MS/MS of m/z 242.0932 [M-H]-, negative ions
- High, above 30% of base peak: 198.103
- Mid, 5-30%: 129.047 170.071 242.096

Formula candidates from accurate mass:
C13H13N3O2 (-1.2 ppm), C10H14FN3O3 (-5.9 ppm), C6H18N3O5P (+8.5 ppm); 15 CHNOPSFCl formulas within 10 ppm
Suggest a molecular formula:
C13H13N3O2
Write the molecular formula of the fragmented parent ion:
C13H12N3O2-
Annotate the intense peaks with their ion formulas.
129.047 C8H5N2-
Structure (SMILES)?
O=C(O)C1CCCN1c1ncnc2ccccc12
Instrument:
Bruker timsTOF Pro 2
Collision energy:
20 eV
CCS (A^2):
156.3
